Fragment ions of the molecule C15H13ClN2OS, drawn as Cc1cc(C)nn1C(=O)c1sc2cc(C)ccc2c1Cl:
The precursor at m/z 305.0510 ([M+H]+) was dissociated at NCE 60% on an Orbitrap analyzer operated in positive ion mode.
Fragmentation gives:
180.987 (100)
208.982 (69)
146.018 (13)
137.015 (11)
145.011 (5)
102.046 (2)
